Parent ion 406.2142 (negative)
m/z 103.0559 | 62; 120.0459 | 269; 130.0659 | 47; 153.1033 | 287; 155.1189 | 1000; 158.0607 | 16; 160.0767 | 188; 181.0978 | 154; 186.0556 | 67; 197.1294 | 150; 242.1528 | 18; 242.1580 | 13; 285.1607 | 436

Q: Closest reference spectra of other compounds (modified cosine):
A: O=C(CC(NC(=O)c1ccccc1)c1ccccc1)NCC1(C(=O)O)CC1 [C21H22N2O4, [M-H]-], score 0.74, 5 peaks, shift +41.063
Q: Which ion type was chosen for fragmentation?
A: [M-H]-
Q: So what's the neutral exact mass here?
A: 407.2209
Q: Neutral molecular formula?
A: C24H29N3O3
Q: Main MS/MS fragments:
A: 285.1607 C17H21N2O2-, 197.1294 C10H17N2O2-, 186.0556 C11H8NO2-, 181.0978 C9H13N2O2-, 160.0767 C10H10NO-, 155.1189 C8H15N2O-, 153.1033 C8H13N2O-, 120.0459 C7H6NO-
Q: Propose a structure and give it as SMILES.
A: O=C(CC(NC(=O)c1ccccc1)c1ccccc1)NCC(=O)NC1CCCCC1
Q: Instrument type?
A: Bruker timsTOF Pro 2
Q: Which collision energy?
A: 40 eV
Q: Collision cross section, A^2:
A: 203.0
